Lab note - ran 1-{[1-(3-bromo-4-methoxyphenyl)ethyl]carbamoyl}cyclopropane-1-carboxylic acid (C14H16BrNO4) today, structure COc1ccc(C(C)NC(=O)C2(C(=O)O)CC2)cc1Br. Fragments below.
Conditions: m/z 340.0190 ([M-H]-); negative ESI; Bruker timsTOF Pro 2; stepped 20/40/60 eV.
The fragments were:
78.9194; 100 Br- | 186.0917; 4 C12H12NO- | 188.1078; 9 C12H14NO- | 216.1026; 12 C13H14NO2- | 296.0287; 4 C13H15BrNO2- | 340.0199; 70 C14H15BrNO4-
Collision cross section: 178.7
